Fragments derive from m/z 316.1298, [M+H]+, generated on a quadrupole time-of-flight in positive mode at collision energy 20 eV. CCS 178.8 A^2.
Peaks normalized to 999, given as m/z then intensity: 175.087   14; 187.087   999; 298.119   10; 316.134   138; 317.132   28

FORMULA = C16H17N3O4
NAME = 2-({[1-(4-methoxyphenyl)-1H-pyrazol-3-yl]methyl}carbamoyl)cyclopropane-1-carboxylic acid
SMILES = COc1ccc(-n2ccc(CNC(=O)C3CC3C(=O)O)n2)cc1
